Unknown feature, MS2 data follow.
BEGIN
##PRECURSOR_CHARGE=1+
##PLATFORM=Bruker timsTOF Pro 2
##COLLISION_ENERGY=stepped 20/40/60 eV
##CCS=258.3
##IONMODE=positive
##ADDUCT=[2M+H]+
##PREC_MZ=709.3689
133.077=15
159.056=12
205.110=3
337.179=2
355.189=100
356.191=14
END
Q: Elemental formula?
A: C18H22N6O2
Q: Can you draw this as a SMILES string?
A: Cc1ccc2ncc(C(=O)NCC3CC(c4nncn4C)CC3O)n2c1
